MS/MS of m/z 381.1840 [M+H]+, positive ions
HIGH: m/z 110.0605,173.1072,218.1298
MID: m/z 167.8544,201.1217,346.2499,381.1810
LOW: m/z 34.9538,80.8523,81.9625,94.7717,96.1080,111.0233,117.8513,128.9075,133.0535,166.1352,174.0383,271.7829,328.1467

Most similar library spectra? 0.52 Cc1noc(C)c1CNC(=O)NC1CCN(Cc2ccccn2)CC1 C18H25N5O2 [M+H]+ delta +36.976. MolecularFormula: C20H21FN6O. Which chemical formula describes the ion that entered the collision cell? C20H22FN6O+. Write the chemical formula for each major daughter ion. 218.1298 C12H16N3O+, 173.1072 C11H13N2+, 110.0605 C6H8NO+. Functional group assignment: amide, benzene ring, pyridine, piperidine, pyrimidine, aryl fluoride. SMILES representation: c1(N2CCC(C(N)=O)CC2)ncccc1CNc1ncnc2c(F)cccc12. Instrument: Bruker timsTOF Pro 2. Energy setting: 20/40/60 eV combined. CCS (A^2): 275.7.
